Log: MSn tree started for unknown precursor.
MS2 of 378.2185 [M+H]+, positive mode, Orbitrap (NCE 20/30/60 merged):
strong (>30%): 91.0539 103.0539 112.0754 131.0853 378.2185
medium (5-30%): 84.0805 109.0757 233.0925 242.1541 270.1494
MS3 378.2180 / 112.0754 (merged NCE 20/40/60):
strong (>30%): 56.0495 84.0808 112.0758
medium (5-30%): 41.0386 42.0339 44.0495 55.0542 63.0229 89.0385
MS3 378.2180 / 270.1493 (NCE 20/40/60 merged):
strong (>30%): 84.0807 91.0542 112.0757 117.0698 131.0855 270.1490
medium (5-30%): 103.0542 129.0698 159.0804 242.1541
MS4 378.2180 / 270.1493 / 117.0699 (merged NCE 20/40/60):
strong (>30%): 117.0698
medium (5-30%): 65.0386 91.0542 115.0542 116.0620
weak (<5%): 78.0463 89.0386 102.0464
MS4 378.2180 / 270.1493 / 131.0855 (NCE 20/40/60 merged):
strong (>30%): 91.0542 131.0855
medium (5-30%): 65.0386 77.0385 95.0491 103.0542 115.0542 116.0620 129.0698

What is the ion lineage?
C23H28N3O2+, minus C17H18N2O gives C6H10NO+
C23H28N3O2+, minus C6H8N2 gives C17H20NO2+, minus C8H11NO2 gives C9H9+
C23H28N3O2+, minus C6H8N2 gives C17H20NO2+, minus C7H9NO2 gives C10H11+
FORMULA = C23H27N3O2
SMILES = Cc1ccc(NC(=O)C2CCCN(C(=O)C3(c4ccccc4)CCC3)C2)nc1
